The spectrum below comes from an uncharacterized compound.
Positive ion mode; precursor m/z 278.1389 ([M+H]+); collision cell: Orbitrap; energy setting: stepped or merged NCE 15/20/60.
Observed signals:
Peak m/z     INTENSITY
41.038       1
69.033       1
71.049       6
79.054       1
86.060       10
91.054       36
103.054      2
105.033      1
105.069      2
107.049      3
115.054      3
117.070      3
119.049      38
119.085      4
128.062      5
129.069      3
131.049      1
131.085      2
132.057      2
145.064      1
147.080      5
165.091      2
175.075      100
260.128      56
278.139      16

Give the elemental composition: C15H19NO4
What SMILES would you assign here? CC(CNC(=O)c1cccc(C2CCOC2)c1)C(=O)O
